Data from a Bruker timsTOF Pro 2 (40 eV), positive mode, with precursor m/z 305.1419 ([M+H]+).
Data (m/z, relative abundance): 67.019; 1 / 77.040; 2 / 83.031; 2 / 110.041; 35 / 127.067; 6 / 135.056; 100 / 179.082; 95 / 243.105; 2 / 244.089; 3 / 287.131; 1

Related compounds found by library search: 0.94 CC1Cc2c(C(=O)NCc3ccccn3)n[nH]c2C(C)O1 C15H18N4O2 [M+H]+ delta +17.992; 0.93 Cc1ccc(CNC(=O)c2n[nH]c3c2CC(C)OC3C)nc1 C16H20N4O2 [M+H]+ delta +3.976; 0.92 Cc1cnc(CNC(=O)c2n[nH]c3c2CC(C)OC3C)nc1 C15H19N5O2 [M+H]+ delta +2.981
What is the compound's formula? C15H17FN4O2
Looking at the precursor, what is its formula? C15H18FN4O2+
Groups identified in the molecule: amide, pyridine, pyrazole, aryl fluoride
Structure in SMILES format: CC1Cc2c(C(=O)NCc3ccc(F)cn3)n[nH]c2C(C)O1
Identity: rac-(5R,7S)-N-[(5-fluoropyridin-2-yl)methyl]-5,7-dimethyl-1H,4H,5H,7H-pyrano[3,4-c]pyrazole-3-carboxamide
